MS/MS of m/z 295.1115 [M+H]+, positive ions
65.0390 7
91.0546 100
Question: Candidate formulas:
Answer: C14H18N2O3S (+1.4 ppm), C9H13F3N6O2 (-3.3 ppm), C15H19O4P (+7.2 ppm), C7H18F3N4O3P (-9.0 ppm); 38 CHNOPSFCl formulas within 10 ppm
Question: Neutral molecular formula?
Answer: C14H18N2O3S
Question: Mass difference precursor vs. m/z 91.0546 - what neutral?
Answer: C7H12N2O3S
Question: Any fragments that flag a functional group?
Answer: 91.0546 = benzyl/tropylium
Question: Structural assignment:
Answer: CC(C)c1noc(C(C)S(=O)(=O)Cc2ccccc2)n1
Question: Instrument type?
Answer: Bruker timsTOF Pro 2
Question: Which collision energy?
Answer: 60 eV
Question: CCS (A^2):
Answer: 159.5
